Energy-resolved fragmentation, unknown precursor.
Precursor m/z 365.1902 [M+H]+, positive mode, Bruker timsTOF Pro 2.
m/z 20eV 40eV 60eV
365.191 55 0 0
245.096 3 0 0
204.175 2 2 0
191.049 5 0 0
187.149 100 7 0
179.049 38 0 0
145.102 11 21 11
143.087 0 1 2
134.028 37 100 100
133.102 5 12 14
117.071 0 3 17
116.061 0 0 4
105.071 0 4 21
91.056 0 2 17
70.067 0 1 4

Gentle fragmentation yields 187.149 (C14H19+) as the main ion, while stronger fragmentation makes 134.028 (C4H8NO2S+) the main ion.
Which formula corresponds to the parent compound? C19H28N2O3S. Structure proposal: CC(C)c1ccc(C2CCCCN2C(=O)CN2CCCS2(=O)=O)cc1.
